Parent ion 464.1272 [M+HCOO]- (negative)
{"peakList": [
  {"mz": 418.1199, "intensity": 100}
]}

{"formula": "C20H19F2N3O5", "class": "Organoheterocyclic compounds > Pyridines and derivatives > Pyridinecarboxylic acids and derivatives", "smiles": "CC1CCOC2Cn3cc(C(=O)NCc4ccc(F)cc4F)c(=O)c(O)c3C(=O)N12", "name": "Dolutegravir", "instrument": "Orbitrap ID-X", "collision_energy": "20% (normalized)"}
